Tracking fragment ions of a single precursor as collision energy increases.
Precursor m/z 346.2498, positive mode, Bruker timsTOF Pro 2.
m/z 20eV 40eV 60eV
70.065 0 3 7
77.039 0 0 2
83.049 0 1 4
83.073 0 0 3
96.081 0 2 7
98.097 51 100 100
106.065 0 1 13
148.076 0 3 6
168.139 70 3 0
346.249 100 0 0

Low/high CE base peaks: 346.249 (C20H32N3O2+) / 98.097 (C6H12N+).
ADDUCT: [M+H]+
FRAGMENTS: 168.139 C10H18NO+, 106.065 C7H8N+, 98.097 C6H12N+
FORMULA: C20H31N3O2
SMILES: CC(=O)Nc1cccc(CN(C)C2CCN(CC3CCOC3)CC2)c1
